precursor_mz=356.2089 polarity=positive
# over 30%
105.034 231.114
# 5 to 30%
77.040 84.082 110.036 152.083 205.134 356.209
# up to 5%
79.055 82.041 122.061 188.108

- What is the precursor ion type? [M+H]+
- Empirical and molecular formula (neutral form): C19H25N5O2
- Which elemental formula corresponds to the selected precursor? C19H26N5O2+
- Telltale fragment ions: 105.034 = benzoyl, 84.082 = tetrahydropyridinium (piperidine type), 77.040 = phenyl
- Suggested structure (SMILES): CC(C)n1cc(NC(=O)N2CCC(NC(=O)c3ccccc3)CC2)cn1
- Which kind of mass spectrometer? Bruker timsTOF Pro 2
- CE: stepped 20/40/60 eV
- CCS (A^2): 193.7
